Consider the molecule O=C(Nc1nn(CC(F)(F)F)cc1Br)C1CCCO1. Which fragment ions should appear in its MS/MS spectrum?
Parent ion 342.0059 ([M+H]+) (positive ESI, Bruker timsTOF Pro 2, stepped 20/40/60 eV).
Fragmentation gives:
**high** 71.050 [C4H7O+]	243.970 [C5H6BrF3N3+]	342.007 [C10H12BrF3N3O2+]
**mid** 165.052	253.955 [C6H4BrF3N3+]	323.996 [C10H10BrF3N3O+]
**low** 96.057	173.968	183.951	189.947	199.945 [C5H3BrN3O+]	269.950 [C6H4BrF3N3O+]
